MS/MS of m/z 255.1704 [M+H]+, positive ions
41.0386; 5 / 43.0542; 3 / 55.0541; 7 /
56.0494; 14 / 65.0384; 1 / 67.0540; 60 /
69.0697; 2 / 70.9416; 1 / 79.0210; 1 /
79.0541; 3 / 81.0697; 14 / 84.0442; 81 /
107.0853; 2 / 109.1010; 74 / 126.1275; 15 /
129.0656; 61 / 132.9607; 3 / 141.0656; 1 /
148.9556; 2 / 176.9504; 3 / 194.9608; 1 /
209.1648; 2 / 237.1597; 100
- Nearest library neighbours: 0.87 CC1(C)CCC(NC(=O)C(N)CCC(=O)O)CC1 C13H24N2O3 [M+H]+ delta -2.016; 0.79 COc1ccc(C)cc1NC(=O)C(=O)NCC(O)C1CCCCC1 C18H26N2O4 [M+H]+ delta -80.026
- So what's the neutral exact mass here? 254.1630
- Deduce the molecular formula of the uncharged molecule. C13H22N2O3
- What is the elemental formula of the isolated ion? C13H23N2O3+
- Determine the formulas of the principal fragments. 237.1597 C13H21N2O2+, 109.1010 C8H13+, 84.0442 C4H6NO+
- Notes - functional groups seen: amide, lactam, alcohol
- Structure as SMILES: CC1CCCC(O)(CNC(=O)C2CCC(=O)N2)C1
- Which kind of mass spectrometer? Orbitrap ID-X, MSn scans merged into one pseudo-MS2
- Energy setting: merged NCE 15/20/40/60
